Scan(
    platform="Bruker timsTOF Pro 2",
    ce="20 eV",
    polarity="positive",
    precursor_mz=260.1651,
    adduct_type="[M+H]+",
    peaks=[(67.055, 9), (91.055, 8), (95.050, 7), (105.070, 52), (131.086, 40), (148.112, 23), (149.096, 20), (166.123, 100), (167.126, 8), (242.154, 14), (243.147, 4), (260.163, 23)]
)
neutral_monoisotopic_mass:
259.1572
Formulas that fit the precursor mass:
C16H21NO2 (+2.3 ppm), C11H22ClN5 (+5.6 ppm), C9H18FN7O (+8.2 ppm); 7 CHNOPSFCl formulas within 10 ppm
Formula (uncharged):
C16H21NO2
Any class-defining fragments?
91.055 = benzyl/tropylium
Give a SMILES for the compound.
c1cccc(C(C)C(CO)NC(=O)C2CC=CC2)c1
